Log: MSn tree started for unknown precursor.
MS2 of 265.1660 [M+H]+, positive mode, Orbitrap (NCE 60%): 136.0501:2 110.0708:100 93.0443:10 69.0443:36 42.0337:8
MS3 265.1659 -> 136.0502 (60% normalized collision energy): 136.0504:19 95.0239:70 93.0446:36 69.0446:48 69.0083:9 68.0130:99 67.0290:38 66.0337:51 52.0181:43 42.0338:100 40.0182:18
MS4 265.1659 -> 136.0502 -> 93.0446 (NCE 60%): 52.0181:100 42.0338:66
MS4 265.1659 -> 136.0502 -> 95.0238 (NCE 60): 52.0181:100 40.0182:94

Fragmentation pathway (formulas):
C13H21N4O2+ -(C7H15NO)-> C6H6N3O+ -(CHNO)-> C5H5N2+
C13H21N4O2+ -(C7H15NO)-> C6H6N3O+ -(C2H3N)-> C4H3N2O+
- Deduce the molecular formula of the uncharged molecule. C13H20N4O2
- Please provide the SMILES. C1(C(C)NC(=O)Nc2ccnc(C)n2)CCOCC1
